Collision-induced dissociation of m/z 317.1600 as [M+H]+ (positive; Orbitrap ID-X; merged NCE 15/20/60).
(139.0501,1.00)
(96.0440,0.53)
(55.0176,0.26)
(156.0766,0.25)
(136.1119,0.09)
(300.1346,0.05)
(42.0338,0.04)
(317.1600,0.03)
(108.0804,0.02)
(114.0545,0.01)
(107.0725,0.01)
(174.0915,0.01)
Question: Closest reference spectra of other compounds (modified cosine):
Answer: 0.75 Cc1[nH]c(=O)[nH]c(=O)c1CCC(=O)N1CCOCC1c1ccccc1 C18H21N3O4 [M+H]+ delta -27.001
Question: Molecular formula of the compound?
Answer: C16H20N4O3
Question: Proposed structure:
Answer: CCc1ccc(NC(=O)NCc2cn(C)c(=O)[nH]c2=O)cc1C
